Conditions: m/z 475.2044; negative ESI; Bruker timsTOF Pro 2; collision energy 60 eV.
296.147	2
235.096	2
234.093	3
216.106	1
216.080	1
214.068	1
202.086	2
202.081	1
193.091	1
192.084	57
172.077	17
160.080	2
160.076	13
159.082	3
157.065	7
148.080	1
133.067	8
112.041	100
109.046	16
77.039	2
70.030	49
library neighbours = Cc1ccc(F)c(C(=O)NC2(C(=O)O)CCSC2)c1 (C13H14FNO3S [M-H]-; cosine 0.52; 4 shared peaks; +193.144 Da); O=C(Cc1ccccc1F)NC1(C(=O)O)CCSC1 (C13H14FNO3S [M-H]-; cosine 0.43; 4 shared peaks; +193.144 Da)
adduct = [M+HCOO]-
candidate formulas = C12H28F6N8S (0.0 ppm), C27H27FN2O2 (+1.3 ppm), C17H30F4N4O2S (+8.5 ppm); 129 CHNOPSFCl formulas within 10 ppm
formula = C27H27FN2O2
precursor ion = C28H28FN2O4-
fragments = 192.084 C11H11FNO-, 112.041 C5H6NO2-, 70.030 C3H4NO-
smiles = N(CCc1ccc(F)cc1)C(=O)C1CCC(=O)N(Cc2ccccc2)C1c1ccccc1
name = 1-benzyl-N-[2-(4-fluorophenyl)ethyl]-6-oxo-2-phenylpiperidine-3-carboxamide
